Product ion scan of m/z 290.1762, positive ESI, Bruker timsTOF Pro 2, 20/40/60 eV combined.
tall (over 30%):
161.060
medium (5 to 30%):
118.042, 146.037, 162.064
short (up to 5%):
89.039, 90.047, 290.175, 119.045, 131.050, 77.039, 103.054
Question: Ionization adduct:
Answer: [M+H]+
Question: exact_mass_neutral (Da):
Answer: 289.1678
Question: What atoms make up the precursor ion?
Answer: C17H24NO3+
Question: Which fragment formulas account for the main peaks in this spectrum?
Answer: 161.060 C10H9O2+; 146.037 C9H6O2+; 118.042 C8H6O+
Question: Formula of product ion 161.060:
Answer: C10H9O2+
Question: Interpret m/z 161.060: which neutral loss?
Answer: C7H15NO
Question: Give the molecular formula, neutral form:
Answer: C17H23NO3
Question: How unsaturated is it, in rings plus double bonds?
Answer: 7
Question: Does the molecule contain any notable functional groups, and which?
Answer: methoxy, tertiary amine, benzene ring, piperidine, furan
Question: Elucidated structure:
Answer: CCOC1CCN(Cc2cc3cc(OC)ccc3o2)CC1
